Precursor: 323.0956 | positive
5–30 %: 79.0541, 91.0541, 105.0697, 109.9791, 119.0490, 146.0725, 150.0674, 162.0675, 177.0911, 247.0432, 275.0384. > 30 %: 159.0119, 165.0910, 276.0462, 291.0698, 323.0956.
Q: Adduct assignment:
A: [M+H]+
Q: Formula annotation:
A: C16H16ClFN2O2
Q: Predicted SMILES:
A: c1(OC)cc2c(cc1OC)CCN(c1ncc(Cl)cc1F)C2
Q: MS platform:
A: Orbitrap ID-X, MSn scans merged into one pseudo-MS2
Q: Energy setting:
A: NCE 20/30/40/45/60 merged
